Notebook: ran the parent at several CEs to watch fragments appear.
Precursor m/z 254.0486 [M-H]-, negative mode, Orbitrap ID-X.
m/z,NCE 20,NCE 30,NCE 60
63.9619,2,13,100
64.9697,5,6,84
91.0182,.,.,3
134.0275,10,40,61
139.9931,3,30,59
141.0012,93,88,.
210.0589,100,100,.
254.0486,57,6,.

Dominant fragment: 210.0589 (C10H12NO2S-) at low energy, 63.9619 (O2S-) at high energy.
FRAGMENTS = 210.0589 C10H12NO2S-, 141.0012 C6H5O2S-, 139.9931 C6H4O2S-, 134.0275 C4H8NO2S-, 64.9697 HO2S-, 63.9619 O2S-
FORMULA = C11H13NO4S
SMILES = O=C(O)c1ccc(S(=O)(=O)N2CCCC2)cc1
